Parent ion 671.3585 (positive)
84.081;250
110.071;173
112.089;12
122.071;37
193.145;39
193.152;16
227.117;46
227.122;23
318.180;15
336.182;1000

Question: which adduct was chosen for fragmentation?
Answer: [2M+H]+
Question: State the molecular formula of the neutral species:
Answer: C19H21N5O
Question: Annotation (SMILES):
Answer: c1(C#N)ccc(CC(=O)N2CCC(Nc3ccc(C)nn3)CC2)cc1
Question: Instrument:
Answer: Bruker timsTOF Pro 2
Question: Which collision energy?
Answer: 60 eV
Question: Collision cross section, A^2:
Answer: 246.3
